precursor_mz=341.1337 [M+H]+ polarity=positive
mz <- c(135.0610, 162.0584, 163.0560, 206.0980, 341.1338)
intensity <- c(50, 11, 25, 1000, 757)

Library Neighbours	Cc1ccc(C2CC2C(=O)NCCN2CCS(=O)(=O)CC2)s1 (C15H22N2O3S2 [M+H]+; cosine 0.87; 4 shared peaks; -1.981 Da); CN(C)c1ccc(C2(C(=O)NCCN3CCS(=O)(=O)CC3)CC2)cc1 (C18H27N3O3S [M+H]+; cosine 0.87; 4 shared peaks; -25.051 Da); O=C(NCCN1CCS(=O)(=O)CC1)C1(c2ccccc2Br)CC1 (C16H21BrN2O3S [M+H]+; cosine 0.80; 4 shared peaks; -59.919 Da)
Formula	C16H21FN2O3S
Precursor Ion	C16H22FN2O3S+
Fragments	206.0980 C12H13FNO+, 135.0610 C9H8F+
Smiles	O=C(NCCN1CCS(=O)(=O)CC1)C1(c2ccccc2F)CC1
Name	N-[2-(1,1-dioxo-1lambda6-thiomorpholin-4-yl)ethyl]-1-(2-fluorophenyl)cyclopropane-1-carboxamide
Instrument	Bruker timsTOF Pro 2
Collision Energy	20 eV
Ccs	181.8
